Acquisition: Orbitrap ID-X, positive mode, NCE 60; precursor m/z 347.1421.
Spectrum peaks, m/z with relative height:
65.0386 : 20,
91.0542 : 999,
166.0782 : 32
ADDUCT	[M+H]+
NEUTRAL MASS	346.1351
CANDIDATE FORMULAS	C18H22N2O3S (-0.8 ppm), C11H28ClN4O2PS (-3.1 ppm), C13H25F3N2OS2 (-3.5 ppm), C18H20ClFN4 (-3.6 ppm), C11H19FN8O2S (+3.6 ppm); 39 CHNOPSFCl formulas within 5 ppm
FORMULA	C18H22N2O3S
FRAGMENTS	91.0542 C7H7+
DIAGNOSTIC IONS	91.0542 = benzyl/tropylium
SMILES	CN(Cc1ccccc1)C(=O)CN(Cc1ccccc1)S(C)(=O)=O
NAME	N-benzyl-2-[benzyl(methylsulfonyl)amino]-N-methylacetamide
